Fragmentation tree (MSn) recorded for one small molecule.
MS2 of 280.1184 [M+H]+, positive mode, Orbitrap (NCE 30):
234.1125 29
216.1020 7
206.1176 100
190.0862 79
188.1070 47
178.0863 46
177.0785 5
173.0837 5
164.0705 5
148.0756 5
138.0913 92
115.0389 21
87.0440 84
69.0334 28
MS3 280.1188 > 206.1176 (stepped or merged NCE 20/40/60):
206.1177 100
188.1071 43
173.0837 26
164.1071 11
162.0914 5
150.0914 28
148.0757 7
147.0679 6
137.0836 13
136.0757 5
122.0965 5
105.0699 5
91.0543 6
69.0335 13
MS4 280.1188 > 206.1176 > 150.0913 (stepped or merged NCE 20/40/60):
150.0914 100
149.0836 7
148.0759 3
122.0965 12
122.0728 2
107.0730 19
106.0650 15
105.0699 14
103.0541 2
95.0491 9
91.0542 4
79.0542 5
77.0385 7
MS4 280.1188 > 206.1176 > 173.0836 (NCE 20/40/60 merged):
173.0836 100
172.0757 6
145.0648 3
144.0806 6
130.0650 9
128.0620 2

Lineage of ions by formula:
C14H18NO5+ -(C2H2O3)-> C12H16NO2+ -(C3H4O)-> C9H12NO+
C14H18NO5+ -(C2H2O3)-> C12H16NO2+ -(CH5O)-> C11H11NO+
{"formula": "C14H17NO5", "smiles": "Cc1ccc(NC(=O)C2CCC(C(=O)O)O2)c(C)c1O", "name": "rac-(2R,5S)-5-[(3-hydroxy-2,4-dimethylphenyl)carbamoyl]oxolane-2-carboxylic acid"}
